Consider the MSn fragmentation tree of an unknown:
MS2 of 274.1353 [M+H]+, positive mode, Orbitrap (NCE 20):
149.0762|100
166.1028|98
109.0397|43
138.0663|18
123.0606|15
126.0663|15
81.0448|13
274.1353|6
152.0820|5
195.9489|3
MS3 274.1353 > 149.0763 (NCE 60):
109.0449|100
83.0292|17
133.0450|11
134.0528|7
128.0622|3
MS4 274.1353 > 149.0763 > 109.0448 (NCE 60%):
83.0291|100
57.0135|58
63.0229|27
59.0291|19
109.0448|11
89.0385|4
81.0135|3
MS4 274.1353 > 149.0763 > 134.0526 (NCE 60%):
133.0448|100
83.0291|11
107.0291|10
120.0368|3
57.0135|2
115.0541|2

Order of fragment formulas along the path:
C15H17FN3O+ -(C5H7N3O)-> C10H10F+ -(C3H4)-> C7H6F+
C15H17FN3O+ -(C5H7N3O)-> C10H10F+ -(CH3)-> C9H7F+
Which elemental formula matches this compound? C15H16FN3O
State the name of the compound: N-[2-(4-fluorophenyl)-2-methylcyclopropyl]-2-(1H-pyrazol-5-yl)acetamide
Which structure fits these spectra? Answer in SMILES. CC1(c2ccc(F)cc2)CC1NC(=O)Cc1ccn[nH]1
